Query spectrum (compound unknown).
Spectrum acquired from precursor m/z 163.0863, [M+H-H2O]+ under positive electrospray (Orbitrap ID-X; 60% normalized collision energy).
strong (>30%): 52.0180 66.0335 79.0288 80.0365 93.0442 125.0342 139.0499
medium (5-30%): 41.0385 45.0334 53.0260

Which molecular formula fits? C9H12N2O2. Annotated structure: CC1CCc2nc(C(=O)O)cn2C1.
